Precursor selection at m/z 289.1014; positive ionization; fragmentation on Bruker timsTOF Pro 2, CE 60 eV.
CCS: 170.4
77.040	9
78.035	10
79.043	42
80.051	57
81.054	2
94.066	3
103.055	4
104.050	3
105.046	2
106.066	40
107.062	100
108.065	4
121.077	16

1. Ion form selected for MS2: [M+H]+
2. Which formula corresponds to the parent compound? C15H16N2O2S
3. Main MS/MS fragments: 121.077 C7H9N2+; 107.062 C6H7N2+; 106.066 C7H8N+; 103.055 C8H7+; 94.066 C6H8N+; 80.051 C5H6N+; 78.035 C5H4N+; 77.040 C6H5+
4. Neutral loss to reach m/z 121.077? C8H8O2S
5. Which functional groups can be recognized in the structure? sulfonamide; benzene ring; pyridine
6. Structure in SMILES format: C=Cc1ccc(S(=O)(=O)NC(C)c2cccnc2)cc1
7. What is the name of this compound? 4-ethenyl-N-[1-(pyridin-3-yl)ethyl]benzene-1-sulfonamide
